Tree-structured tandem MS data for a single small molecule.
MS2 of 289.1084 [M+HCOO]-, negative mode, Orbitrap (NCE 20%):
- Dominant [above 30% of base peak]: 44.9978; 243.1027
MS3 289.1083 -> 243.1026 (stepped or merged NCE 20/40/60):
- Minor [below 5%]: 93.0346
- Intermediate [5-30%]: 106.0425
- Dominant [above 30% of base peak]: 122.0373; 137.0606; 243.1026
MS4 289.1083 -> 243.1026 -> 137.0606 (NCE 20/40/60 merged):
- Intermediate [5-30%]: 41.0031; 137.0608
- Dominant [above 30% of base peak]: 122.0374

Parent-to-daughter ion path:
C16H17O5- -(CH2O2)-> C15H15O3- -(C7H6O)-> C8H9O2-
Assigned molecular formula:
C15H16O3
Natural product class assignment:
Shikimates and Phenylpropanoids / Stilbenoids / Monomeric stilbenes
Which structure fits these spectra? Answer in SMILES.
COc1cc(O)cc(CCc2ccccc2O)c1
Compound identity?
Batatasin IV
